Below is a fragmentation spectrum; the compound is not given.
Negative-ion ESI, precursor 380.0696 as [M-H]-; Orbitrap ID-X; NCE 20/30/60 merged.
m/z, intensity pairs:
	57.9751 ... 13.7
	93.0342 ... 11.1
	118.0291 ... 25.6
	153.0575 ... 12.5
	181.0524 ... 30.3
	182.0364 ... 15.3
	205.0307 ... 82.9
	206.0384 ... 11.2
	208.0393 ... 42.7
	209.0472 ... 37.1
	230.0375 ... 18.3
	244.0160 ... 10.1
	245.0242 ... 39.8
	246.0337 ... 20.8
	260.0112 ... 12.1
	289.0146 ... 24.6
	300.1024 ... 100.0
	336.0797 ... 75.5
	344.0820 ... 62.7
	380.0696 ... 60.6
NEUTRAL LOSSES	CO2 (carbon dioxide) to 336.0797
FORMULA	C21H16ClNO4
SMILES	O=C(Nc1ccc(Cl)c(C(=O)O)c1)c1ccc(OCc2ccccc2)cc1
